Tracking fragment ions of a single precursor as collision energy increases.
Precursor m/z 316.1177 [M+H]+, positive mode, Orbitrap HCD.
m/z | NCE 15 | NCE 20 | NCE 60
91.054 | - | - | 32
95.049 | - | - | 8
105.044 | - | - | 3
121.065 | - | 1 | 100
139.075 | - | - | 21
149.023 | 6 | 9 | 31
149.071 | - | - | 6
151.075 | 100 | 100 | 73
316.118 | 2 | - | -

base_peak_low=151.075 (C9H11O2+); base_peak_high=121.065 (C8H9O+)
Question: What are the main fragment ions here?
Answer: 151.075 C9H11O2+; 149.023 C8H5O3+; 139.075 C8H11O2+; 121.065 C8H9O+; 91.054 C7H7+
Question: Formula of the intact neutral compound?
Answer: C17H17NO5
Question: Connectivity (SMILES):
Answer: COc1ccc(CNC(=O)c2ccc3c(c2)OCO3)c(OC)c1
